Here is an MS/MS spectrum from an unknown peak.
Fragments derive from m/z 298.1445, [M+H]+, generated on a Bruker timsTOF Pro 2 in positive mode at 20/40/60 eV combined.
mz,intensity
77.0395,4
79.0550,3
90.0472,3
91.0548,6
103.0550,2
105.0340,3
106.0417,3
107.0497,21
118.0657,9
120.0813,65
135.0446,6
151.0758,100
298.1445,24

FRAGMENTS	151.0758 C9H11O2+; 135.0446 C8H7O2+; 120.0813 C8H10N+; 118.0657 C8H8N+; 107.0497 C7H7O+
FORMULA	C18H19NO3
SMILES	COc1ccc(CC(=O)N2CCc3ccccc32)cc1OC
